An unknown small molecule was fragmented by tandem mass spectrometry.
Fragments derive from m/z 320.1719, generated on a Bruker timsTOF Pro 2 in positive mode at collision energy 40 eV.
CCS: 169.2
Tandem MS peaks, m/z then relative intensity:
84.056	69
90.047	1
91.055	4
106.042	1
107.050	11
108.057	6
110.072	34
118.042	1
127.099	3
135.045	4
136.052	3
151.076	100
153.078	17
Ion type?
[M+H]+
What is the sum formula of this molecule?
C15H21N5O3
Q: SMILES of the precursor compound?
COc1ccc(CNC(=O)NC(C)c2nncn2C)cc1OC
